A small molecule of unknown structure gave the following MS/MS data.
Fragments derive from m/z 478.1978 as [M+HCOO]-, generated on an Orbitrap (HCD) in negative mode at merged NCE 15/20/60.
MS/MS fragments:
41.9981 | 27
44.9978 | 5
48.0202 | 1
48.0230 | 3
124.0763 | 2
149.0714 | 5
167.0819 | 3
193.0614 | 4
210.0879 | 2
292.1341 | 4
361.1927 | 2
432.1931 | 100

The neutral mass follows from [M+HCOO]- as 478.1978 - 44.9982 = 433.1996 Da.
Q: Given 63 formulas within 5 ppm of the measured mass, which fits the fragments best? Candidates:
C17H31N5O6S +0.2 ppm, 97%
C15H25F2N9O4 -0.4 ppm, 97%
C25H27N3O4 -1.3 ppm, 97%
Tie-break: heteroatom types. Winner C25H27N3O4 (-1.3 ppm, RDBE 14); runner-up C17H31N5O6S needs more element kinds.
Identify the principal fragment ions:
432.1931 C25H26N3O4-, loss of formic acid from the adduct (CH2O2)
292.1341 C19H18NO2-, loss of C7H10N2O4
193.0614 C9H9N2O3-, loss of C17H19NO3
149.0714 C8H9N2O-, loss of C18H19NO5
41.9981 CNO-, loss of C25H28N2O5; cyanate
The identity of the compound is CC1Cc2cc(-c3ccc(CNC(=O)C4CCC5(CC4)NC(=O)NC5=O)cc3)ccc2O1, formula C25H27N3O4.
